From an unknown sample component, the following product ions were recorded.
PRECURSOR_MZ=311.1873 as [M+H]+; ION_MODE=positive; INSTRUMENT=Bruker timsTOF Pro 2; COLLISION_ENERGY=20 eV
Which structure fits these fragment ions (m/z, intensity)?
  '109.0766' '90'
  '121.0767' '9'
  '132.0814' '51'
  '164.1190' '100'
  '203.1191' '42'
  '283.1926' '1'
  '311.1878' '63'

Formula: C18H22N4O
Smiles: CC(C(=O)N1CCc2ccccc21)N1CCc2c(ncn2C)C1
